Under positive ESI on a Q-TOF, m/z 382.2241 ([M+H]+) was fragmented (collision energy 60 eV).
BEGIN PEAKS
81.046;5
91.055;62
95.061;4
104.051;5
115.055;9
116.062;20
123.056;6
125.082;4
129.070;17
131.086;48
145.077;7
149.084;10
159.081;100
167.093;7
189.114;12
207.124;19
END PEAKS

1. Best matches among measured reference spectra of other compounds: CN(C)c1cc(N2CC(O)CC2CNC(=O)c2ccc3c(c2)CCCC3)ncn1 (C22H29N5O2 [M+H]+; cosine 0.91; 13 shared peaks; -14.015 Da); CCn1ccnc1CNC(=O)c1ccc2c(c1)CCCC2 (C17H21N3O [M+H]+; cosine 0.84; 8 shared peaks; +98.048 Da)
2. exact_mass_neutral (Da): 381.2165
3. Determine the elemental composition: C21H27N5O2
4. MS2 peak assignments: 207.124 C10H15N4O+, 159.081 C11H11O+, 131.086 C10H11+, 116.062 C9H8+, 91.055 C7H7+
5. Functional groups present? amide; alcohol; benzene ring; pyrrolidine; pyrimidine
6. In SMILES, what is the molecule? CNc1cc(N2CC(O)CC2CNC(=O)c2ccc3c(c2)CCCC3)ncn1
